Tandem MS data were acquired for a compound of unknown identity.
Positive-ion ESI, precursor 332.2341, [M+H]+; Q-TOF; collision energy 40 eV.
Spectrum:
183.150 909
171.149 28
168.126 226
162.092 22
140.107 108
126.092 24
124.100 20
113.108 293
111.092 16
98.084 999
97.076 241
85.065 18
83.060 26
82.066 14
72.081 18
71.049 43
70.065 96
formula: C19H29N3O2
smiles: C1CN(CCC(=O)Nc2ccccc2C)CCN1CC1CCCO1
name: N-(2-methylphenyl)-3-{4-[(oxolan-2-yl)methyl]piperazin-1-yl}propanamide
